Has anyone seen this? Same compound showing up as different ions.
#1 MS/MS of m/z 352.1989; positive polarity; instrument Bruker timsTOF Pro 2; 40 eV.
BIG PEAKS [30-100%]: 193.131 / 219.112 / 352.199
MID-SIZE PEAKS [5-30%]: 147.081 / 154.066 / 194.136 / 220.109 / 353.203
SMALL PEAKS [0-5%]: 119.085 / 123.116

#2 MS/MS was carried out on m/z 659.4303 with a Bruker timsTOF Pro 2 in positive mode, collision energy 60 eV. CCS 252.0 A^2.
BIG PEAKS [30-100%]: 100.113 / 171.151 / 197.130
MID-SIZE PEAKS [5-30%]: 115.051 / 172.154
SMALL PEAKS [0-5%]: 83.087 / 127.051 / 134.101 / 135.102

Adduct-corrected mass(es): 329.2097 from 352.1989 as [M+Na]+, 329.2115 from 659.4303 as [2M+H]+.
Formula	C19H27N3O2
Fragments	from the [M+Na]+ precursor, 193.131 C9H18N2NaO+; 119.085 C9H11+
Smiles	CC(NC(=O)NC1Cc2ccccc2C1)C(=O)N1CCCCC1C
